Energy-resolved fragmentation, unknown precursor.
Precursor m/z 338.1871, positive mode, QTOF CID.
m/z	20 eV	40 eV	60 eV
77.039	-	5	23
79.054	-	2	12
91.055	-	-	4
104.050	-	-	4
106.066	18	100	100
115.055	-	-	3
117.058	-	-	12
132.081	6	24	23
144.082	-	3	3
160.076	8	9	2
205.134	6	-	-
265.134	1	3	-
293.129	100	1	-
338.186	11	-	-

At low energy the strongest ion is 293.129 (C18H17N2O2+), but at high energy 106.066 (C7H8N+) outgrows it.
1. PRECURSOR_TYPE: [M+H]+
2. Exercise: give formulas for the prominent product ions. 293.129 C18H17N2O2+; 132.081 C9H10N+; 117.058 C8H7N+; 106.066 C7H8N+; 79.054 C6H7+; 77.039 C6H5+
3. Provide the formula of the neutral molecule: C20H23N3O2
4. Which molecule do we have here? N,N-dimethyl-2-{2-[(2-oxo-1-phenylpyrrolidin-3-yl)amino]phenyl}acetamide
5. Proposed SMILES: CN(C)C(=O)Cc1ccccc1NC1CCN(c2ccccc2)C1=O
